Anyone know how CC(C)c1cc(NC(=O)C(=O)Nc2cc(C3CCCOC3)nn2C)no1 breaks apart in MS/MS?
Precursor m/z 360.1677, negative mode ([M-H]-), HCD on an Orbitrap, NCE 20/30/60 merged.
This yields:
41.9982 | 252 CNO-; 82.0167 | 230; 110.0608 | 516 C6H8NO-; 125.0716 | 999 C6H9N2O-; 165.0900 | 172 C8H11N3O-; 180.1136 | 137 C9H14N3O-; 289.1668 | 619; 360.1678 | 735 C17H22N5O4-
